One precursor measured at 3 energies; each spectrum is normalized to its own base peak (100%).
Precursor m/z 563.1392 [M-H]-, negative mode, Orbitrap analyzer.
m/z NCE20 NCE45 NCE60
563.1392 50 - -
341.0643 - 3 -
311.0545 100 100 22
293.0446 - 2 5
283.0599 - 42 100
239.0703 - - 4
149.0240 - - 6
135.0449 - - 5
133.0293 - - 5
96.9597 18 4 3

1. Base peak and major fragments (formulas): 283.0599 C16H11O5-
2. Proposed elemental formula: C26H28O14
3. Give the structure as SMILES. O=c1c(-c2ccc(O)cc2)coc2c(C3OC(CO)C(O)C(OC4OCC(O)C(O)C4O)C3O)c(O)cc(O)c12
